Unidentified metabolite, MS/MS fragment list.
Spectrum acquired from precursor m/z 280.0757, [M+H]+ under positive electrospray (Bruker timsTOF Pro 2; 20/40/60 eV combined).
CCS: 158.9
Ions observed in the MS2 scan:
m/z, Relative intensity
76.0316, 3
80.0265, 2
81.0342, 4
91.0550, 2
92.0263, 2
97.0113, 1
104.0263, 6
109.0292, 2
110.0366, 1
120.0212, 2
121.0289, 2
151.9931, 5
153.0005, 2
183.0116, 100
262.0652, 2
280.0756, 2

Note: [M+H]+ assumed; M = 280.0757 - 1.0073 = 279.0684 Da.
Entry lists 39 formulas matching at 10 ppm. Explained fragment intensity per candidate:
C9H14FN3O4S -1.7 ppm, 100%
C12H13N3O3S +2.4 ppm, 100%
C9H11F2N3O5 +6.3 ppm, 100%
Candidates C12H13N3O3S and C9H11F2N3O5 explain the spectrum equally; C12H13N3O3S is correct (+2.4 ppm, RDBE 8).
The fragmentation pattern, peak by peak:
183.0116 C8H7O3S+, loss of C4H7N3
76.0316 C6H4+, loss of C6H10N3O3S
Assign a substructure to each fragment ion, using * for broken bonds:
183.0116 *C(=O)c1ccccc1S(C)(=O)=O
76.0316 *c1ccccc1*
Structure: Cn1ccc(NC(=O)c2ccccc2S(C)(=O)=O)n1 (C12H13N3O3S).
